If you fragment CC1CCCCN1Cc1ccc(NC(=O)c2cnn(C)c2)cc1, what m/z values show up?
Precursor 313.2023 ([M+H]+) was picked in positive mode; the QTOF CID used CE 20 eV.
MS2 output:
```text
100.1131	8 C6H14N+
109.0404	35 C5H5N2O+
214.0981	100 C12H12N3O+
313.2023	2 C18H25N4O+
```
Collision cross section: 185.8
